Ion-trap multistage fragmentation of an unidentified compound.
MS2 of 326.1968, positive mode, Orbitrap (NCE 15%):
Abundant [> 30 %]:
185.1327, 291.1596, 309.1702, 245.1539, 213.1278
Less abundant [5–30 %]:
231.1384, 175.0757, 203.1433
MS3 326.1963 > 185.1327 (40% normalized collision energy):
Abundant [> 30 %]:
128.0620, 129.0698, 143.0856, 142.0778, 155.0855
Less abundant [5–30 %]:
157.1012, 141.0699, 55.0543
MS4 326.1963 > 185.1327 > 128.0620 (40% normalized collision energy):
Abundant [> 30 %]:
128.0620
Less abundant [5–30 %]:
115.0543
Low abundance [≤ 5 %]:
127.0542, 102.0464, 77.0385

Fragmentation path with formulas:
C17H28NO5+ -(C3H11NO5)-> C14H17+ -(C4H9)-> C10H8+
What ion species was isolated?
[M+NH4]+
Neutral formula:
C17H24O5
Identify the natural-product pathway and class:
Terpenoids / Sesquiterpenoids / Germacrane sesquiterpenoids
Putative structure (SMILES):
C=C1C(=O)OC2CC(C)=C(C(C)CCCOC(C)=O)C(O)C12
What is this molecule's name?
Inulicin
